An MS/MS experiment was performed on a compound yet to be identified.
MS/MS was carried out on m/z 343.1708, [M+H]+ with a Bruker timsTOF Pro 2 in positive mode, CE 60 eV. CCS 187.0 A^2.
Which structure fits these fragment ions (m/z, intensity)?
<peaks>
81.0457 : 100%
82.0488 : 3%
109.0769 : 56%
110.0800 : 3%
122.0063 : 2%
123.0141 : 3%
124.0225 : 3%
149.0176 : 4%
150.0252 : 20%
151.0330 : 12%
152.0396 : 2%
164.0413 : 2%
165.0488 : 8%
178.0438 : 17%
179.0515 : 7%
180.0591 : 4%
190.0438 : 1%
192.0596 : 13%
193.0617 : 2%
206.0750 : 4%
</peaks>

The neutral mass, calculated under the [M+H]+ assumption, is 343.1708 - 1.0073 = 342.1635 Da.
formula_candidates=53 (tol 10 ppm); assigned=C17H22N6S; error=+2.5 ppm; rdbe=10
Fragments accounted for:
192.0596 C9H10N3S+, loss of C8H13N3
179.0515 C8H9N3S+, loss of C9H14N3
178.0438 C8H8N3S+, loss of C9H15N3
151.0330 C7H7N2S+, loss of C10H16N4
150.0252 C7H6N2S+, loss of C10H17N4
109.0769 C6H9N2+, loss of C11H14N4S
81.0457 C4H5N2+, loss of C13H18N4S
Bond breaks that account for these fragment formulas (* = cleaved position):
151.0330 *c1ncnc2sc(C)cc12
150.0252 *c1ncnc2sc(C)cc12
109.0769 *Cc1cnn(CC)c1
Here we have 1-[(1-ethyl-1H-pyrazol-4-yl)methyl]-4-{6-methylthieno[2,3-d]pyrimidin-4-yl}piperazine, C17H22N6S, whose SMILES is CCn1cc(CN2CCN(c3ncnc4sc(C)cc34)CC2)cn1.
